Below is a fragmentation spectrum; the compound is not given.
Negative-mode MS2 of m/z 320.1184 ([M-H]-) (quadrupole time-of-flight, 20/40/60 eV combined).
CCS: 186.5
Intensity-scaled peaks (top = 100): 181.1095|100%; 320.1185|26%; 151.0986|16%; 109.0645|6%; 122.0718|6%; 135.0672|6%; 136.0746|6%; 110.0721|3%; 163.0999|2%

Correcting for [M-H]-, the parent compound comes out at 320.1184 + 1.0073 = 321.1257 Da.
Of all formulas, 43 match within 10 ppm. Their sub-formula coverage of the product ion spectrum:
C14H19N5O2S -0.8 ppm, 100%
C12H13F2N9 -1.6 ppm, 100%
C11H21Cl2N7 +6.6 ppm, 100%
Coverage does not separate C14H19N5O2S from C12H13F2N9; the formula is C14H19N5O2S (-0.8 ppm, RDBE 8).
Reading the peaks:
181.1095 C8H13N4O-, loss of C6H5NOS
151.0986 C7H11N4-, loss of C7H7NO2S
135.0672 C6H7N4-, loss of C8H11NO2S
122.0718 C6H8N3-, loss of C8H10N2O2S
110.0721 C5H8N3-, loss of C9H10N2O2S
Substructure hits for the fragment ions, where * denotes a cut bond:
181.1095 *N1CCOC(c2nc(CC)n[nH]2)C1
122.0718 *CC(*)c1nc(CC)n[nH]1
110.0721 *C(*)c1nc(CC)n[nH]1
Identified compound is 1-[2-(3-ethyl-1H-1,2,4-triazol-5-yl)morpholin-4-yl]-3-(1,3-thiazol-4-yl)propan-1-one; C14H19N5O2S; CCc1n[nH]c(C2CN(C(=O)CCc3cscn3)CCO2)n1
Closely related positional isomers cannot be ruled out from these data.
